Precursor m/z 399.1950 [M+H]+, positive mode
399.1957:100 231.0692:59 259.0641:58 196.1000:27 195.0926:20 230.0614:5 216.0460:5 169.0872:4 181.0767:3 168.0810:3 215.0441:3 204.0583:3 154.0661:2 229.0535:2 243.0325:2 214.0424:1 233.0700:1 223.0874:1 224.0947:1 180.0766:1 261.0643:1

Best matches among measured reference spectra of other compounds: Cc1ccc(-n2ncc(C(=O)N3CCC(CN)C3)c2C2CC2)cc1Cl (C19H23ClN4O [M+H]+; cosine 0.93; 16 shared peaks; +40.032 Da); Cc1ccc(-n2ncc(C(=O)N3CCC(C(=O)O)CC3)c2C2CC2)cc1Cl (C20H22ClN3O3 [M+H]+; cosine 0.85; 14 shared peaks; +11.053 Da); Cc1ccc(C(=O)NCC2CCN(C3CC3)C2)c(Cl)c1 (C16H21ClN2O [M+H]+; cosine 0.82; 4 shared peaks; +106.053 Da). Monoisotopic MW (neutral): 398.1873. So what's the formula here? C22H27ClN4O. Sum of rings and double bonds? 11. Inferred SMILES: Cc1ccc(-n2ncc(C(=O)NCC3CCN(C4CC4)C3)c2C2CC2)cc1Cl. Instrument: Bruker timsTOF Pro 2. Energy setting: 20/40/60 eV combined. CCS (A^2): 202.8.
